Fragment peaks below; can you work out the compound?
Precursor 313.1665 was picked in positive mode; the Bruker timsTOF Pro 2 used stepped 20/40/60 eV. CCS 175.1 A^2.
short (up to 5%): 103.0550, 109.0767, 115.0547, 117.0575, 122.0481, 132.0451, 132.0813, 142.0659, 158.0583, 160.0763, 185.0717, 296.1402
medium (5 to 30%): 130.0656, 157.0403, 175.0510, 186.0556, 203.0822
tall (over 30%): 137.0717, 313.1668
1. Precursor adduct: [M+H]+
2. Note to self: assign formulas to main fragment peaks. 203.0822 C11H11N2O2+, 186.0556 C11H8NO2+, 175.0510 C9H7N2O2+, 160.0763 C10H10NO+, 157.0403 C9H5N2O+, 137.0717 C7H9N2O+, 130.0656 C9H8N+
3. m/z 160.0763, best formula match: C10H10NO+
4. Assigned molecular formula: C17H20N4O2
5. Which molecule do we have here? 1-(1,3,5-trimethyl-1H-pyrazole-4-carbonyl)-1,2,3,4-tetrahydroquinoline-5-carboxamide
6. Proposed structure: Cc1nn(C)c(C)c1C(=O)N1CCCc2c(C(N)=O)cccc21
